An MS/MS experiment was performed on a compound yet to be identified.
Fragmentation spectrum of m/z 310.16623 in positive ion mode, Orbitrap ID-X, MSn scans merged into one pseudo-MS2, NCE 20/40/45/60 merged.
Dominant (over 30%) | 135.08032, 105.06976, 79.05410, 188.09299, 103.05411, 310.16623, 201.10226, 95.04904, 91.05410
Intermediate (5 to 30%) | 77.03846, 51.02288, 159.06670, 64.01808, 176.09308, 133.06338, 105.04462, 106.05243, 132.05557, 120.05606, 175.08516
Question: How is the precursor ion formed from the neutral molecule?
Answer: [M+H]+
Question: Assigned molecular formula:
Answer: C17H19N5O
Question: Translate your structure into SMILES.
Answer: COc1cccc(CCNc2cc(-n3ccnc3C)ncn2)c1
Question: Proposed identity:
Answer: N-[2-(3-methoxyphenyl)ethyl]-6-(2-methyl-1H-imidazol-1-yl)pyrimidin-4-amine
